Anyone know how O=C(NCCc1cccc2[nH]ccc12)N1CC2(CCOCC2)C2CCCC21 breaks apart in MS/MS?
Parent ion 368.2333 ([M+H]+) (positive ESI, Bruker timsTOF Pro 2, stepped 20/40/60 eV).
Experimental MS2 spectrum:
m=79.0545;h=0.11
m=83.0493;h=0.05
m=91.0548;h=0.10
m=93.0706;h=0.15
m=95.0862;h=0.05
m=105.0705;h=0.07
m=107.0863;h=0.07
m=119.0863;h=0.06
m=121.1021;h=0.23
m=133.1011;h=0.06
m=144.0816;h=0.18
m=151.1125;h=0.17
m=164.1079;h=0.07
m=178.1231;h=0.06
m=182.1546;h=0.27
m=190.1234;h=0.08
m=208.1337;h=0.48
m=368.2336;h=1.00
CCS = 186.5
